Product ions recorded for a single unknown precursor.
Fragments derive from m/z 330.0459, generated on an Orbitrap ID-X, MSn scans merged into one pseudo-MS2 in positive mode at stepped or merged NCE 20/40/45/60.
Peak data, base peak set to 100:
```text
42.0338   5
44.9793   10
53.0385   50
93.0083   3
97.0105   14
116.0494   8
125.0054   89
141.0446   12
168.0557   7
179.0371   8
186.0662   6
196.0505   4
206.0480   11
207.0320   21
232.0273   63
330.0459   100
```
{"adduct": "[M+H]+", "formula": "C16H12ClN3OS", "name": "N-[2-(3-chlorophenyl)pyrimidin-5-yl]-5-methylthiophene-2-carboxamide", "smiles": "Cc1ccc(C(=O)Nc2cnc(-c3cccc(Cl)c3)nc2)s1"}
